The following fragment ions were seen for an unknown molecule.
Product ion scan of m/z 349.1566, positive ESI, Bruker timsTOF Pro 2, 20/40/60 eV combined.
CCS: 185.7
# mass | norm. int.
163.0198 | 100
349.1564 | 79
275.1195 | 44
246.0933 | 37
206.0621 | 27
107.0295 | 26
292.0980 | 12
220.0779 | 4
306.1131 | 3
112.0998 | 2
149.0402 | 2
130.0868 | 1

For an [M+H]+ ion, the uncharged species has mass 349.1566 - 1.0073 = 348.1493 Da.
Neutral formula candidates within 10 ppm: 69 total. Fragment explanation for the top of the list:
C12H25N6O2PS -1.2 ppm, 66%
C9H23F2N6O4P +1.9 ppm, 85%
C18H21FN2O4 +2.3 ppm, 95%
C14H26ClN4O2P +3.3 ppm, 89%
C14H20N8OS +3.6 ppm, 89%
For C18H21FN2O4, m/z 107.0295 corresponds to C7H4F+; C14H20N8OS offers no such fragment.
Consensus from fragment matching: C18H21FN2O4 (+2.3 ppm error, RDBE 9).
So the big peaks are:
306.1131 C16H17FNO4+, loss of C2H5N
292.0980 C15H15FNO4+, loss of C3H7N
275.1195 C15H16FN2O2+, loss of C3H6O2
246.0933 C14H13FNO2+, loss of C4H9NO2
220.0779 C12H11FNO2+, loss of C6H11NO2
206.0621 C11H9FNO2+, loss of C7H13NO2
163.0198 C9H4FO2+, loss of C9H18N2O2
107.0295 C7H4F+, loss of C11H18N2O4
Portions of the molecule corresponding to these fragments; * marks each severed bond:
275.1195 *CN1CCN(C(=O)c2cc3cc(F)ccc3o2)CC1C
246.0933 *CCN(CC(*)C)C(=O)c1cc2cc(F)ccc2o1
163.0198 *C(=O)c1cc2cc(F)ccc2o1
Result: methyl 3-[4-(5-fluoro-1-benzofuran-2-carbonyl)-2-methylpiperazin-1-yl]propanoate | C18H21FN2O4 | COC(=O)CCN1CCN(C(=O)c2cc3cc(F)ccc3o2)CC1C
